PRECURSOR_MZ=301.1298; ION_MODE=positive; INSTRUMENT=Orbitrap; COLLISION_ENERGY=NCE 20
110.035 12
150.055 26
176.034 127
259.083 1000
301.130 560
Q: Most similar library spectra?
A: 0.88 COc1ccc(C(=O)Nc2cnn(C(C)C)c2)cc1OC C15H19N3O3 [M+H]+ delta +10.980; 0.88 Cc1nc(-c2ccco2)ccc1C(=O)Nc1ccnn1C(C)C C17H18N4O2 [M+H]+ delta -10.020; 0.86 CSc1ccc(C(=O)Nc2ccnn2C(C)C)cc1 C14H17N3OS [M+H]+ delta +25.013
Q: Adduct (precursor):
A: [M+H]+
Q: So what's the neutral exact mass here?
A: 300.1222
Q: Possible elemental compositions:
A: C15H16N4O3 (+0.9 ppm), C11H21FO8 (+1.6 ppm), C10H19F3N4OS (-2.1 ppm), C10H17ClN8O (+3.8 ppm); 17 CHNOPSFCl formulas within 5 ppm
Q: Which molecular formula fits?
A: C15H16N4O3
Q: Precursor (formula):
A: C15H17N4O3+
Q: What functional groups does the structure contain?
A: amide, lactam, benzene ring, pyrazole
Q: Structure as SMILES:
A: CC(C)n1cc(NC(=O)c2ccc3c(c2)NC(=O)CO3)cn1
